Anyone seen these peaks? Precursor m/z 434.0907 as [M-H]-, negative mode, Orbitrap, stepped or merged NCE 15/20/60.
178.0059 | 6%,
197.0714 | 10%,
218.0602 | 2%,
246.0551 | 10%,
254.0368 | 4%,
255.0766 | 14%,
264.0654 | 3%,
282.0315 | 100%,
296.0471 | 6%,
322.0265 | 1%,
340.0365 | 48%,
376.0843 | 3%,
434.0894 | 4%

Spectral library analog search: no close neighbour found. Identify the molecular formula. C23H18ClN3O4. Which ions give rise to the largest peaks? 255.0766 C14H11N2O3-; 246.0551 C16H8NO2-; 197.0714 C12H9N2O-. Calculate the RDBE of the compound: 16. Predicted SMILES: O=C(O)COc1ccccc1C(Nc1ccccn1)c1cc(Cl)c2cccnc2c1O. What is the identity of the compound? Mcl1-IN-1.
